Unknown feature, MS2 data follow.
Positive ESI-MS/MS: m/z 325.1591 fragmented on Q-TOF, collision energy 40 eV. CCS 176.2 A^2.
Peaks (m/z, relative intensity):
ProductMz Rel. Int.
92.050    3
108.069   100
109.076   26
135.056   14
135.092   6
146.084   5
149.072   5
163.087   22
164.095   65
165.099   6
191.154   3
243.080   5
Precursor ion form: [M+H]+. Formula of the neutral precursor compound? C16H24N2O3S. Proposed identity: 1-[2-(cyclohexylimino)-4-methyl-1,2-dihydropyridin-1-yl]-2-methanesulfonylpropan-1-one. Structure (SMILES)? Cc1ccn(C(=O)C(C)S(C)(=O)=O)c(=NC2CCCCC2)c1.
